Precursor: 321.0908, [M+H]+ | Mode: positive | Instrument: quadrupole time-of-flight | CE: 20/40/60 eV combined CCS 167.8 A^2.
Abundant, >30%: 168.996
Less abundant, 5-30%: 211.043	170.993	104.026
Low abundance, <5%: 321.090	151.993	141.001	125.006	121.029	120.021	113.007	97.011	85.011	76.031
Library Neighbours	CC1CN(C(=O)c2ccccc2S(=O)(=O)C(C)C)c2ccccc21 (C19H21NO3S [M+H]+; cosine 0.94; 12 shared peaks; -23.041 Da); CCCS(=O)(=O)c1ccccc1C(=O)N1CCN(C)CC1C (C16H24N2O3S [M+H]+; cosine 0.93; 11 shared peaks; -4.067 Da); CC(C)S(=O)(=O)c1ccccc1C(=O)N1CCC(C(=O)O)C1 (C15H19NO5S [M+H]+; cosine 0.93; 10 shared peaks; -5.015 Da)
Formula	C15H16N2O4S
Smiles	CC(C)S(=O)(=O)c1ccccc1C(=O)Nc1cccnc1O
